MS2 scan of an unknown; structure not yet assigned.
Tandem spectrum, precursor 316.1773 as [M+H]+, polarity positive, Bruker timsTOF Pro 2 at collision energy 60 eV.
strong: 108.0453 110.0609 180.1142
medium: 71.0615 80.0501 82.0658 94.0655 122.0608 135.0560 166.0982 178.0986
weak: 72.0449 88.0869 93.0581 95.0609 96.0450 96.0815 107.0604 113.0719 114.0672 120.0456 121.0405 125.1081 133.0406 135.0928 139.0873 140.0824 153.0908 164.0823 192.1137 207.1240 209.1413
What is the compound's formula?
C16H21N5O2
Identified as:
2-(dimethylamino)-6-[1-(3-methyl-1H-pyrrole-2-carbonyl)pyrrolidin-3-yl]pyrimidin-4-ol
Which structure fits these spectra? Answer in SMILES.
c1cc(C)c(C(=O)N2CCC(c3cc(O)nc(N(C)C)n3)C2)[nH]1
